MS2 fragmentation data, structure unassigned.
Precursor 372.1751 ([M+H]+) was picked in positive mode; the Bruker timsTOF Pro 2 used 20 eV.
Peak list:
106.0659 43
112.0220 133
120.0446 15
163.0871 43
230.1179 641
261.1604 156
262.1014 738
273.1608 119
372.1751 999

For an [M+H]+ ion, the uncharged species has mass 372.1751 - 1.0073 = 371.1678 Da.
Formula: C20H25N3O2S, +2.9 ppm, RDBE 10 (one of 69 candidates at 10 ppm).
Explaining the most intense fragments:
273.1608 C16H21N2O2+, loss of C4H5NS
262.1014 C13H16N3OS+, loss of C7H10O
261.1604 C15H21N2O2+, loss of C5H5NS
230.1179 C14H16NO2+, loss of C6H10N2S
112.0220 C5H6NS+, loss of C15H20N2O2
Interpreted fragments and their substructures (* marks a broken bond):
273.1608 *CN(C)C(=O)c1cccc(NC(=O)C2CCCCC2)c1
262.1014 *Nc1cccc(C(=O)N(C)Cc2cnc(C)s2)c1
261.1604 *N(C)C(=O)c1cccc(NC(=O)C2CCCCC2)c1
230.1179 *C(=O)c1cccc(NC(=O)C2CCCCC2)c1
Note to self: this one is Cc1ncc(CN(C)C(=O)c2cccc(NC(=O)C3CCCCC3)c2)s1, C20H25N3O2S.
